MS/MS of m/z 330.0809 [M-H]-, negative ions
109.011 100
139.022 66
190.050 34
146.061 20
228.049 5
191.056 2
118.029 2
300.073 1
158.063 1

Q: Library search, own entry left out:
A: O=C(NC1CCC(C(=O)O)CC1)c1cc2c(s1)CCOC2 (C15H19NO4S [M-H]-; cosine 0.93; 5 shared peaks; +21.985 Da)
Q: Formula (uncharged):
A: C17H17NO4S
Q: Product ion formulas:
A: 228.049 C13H10NOS-; 190.050 C10H8NO3-; 146.061 C9H8NO-; 139.022 C7H7OS-; 109.011 C6H5S-
Q: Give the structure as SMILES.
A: O=C(O)CCc1ccc(NC(=O)c2cc3c(s2)CCOC3)cc1
Q: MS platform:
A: Bruker timsTOF Pro 2
Q: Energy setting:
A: 40 eV
Q: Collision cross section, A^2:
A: 190.4
